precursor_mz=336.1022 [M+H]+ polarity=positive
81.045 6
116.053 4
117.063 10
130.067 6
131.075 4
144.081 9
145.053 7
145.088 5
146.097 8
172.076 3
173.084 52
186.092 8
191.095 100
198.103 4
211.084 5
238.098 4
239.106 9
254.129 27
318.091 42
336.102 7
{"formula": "C15H17N3O4S", "precursor_ion": "C15H18N3O4S+", "fragments": "318.091 C15H16N3O3S+; 191.095 C11H13NO2+; 173.084 C11H11NO+; 146.097 C10H12N+; 144.081 C10H10N+", "neutral_losses": "H2O (water) to 318.091", "smiles": "Cn1nccc1S(=O)(=O)Nc1cc2c(cc1C(=O)O)CCCC2", "instrument": "Bruker timsTOF Pro 2", "collision_energy": "stepped 20/40/60 eV", "ccs": "176.5"}
